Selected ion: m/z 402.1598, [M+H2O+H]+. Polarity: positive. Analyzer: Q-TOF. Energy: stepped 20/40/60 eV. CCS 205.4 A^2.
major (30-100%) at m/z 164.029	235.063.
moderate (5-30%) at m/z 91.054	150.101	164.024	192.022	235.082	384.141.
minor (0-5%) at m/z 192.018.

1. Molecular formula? C19H21N5O2S
2. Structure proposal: COc1ccccc1C1CNCCN1C(=O)c1cnc(-c2cnn(C)c2)s1
